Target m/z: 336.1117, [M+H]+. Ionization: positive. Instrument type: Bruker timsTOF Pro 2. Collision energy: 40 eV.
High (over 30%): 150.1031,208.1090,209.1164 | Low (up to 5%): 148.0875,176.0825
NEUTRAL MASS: 335.1037
PRECURSOR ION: C16H19ClN3O3+
FRAGMENTS: 150.1031 C8H12N3+; 148.0875 C8H10N3+
FORMULA: C16H18ClN3O3
RDBE: 9
GROUPS: ester; methoxy; benzene ring; aryl chloride
SMILES: COC(=O)C1CCc2nnc(C(C)Oc3cccc(Cl)c3)n2C1
